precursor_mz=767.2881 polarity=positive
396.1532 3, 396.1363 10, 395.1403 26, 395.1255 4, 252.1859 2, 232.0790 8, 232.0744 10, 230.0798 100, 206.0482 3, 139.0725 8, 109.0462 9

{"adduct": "[2M+Na]+", "neutral_mass": "372.1485", "formula": "C20H21FN2O4", "fragments": "232.0744 C11H12FNNaO2+", "smiles": "Cc1ccc(C(=O)NCC(=O)N(CC(=O)O)Cc2ccc(F)cc2)cc1C", "instrument": "Bruker timsTOF Pro 2", "collision_energy": "60 eV", "ccs": "264.8"}
